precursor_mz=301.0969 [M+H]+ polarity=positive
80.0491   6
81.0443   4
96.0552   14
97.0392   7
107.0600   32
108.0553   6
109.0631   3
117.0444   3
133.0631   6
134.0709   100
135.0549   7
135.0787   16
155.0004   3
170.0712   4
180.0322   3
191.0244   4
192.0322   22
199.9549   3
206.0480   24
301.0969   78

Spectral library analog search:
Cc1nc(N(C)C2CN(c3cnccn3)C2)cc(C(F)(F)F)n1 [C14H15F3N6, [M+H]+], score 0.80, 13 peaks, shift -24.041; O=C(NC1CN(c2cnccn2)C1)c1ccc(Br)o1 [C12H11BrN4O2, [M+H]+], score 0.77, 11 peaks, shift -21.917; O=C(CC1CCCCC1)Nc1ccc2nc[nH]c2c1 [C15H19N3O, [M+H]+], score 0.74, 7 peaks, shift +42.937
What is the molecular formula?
C14H13ClN6
Q: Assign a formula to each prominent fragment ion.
206.0480 C10H9ClN3+; 192.0322 C9H7ClN3+; 135.0787 C7H9N3+; 134.0709 C7H8N3+; 107.0600 C6H7N2+
Structural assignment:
CN(c1ncc(C#N)cc1Cl)C1CN(c2cnccn2)C1
MS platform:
Orbitrap ID-X
Collision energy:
merged NCE 20/30/60
